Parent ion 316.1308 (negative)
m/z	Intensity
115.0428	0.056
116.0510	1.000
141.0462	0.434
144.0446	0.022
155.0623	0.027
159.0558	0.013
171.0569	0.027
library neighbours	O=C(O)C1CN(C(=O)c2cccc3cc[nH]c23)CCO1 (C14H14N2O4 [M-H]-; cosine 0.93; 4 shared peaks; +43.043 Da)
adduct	[M-H]-
formula	C16H19N3O4
smiles	CC(C)N(CC(=O)O)C(=O)CNC(=O)c1cc2ccccc2[nH]1
instrument	Bruker timsTOF Pro 2
collision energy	60 eV
ccs	175.0
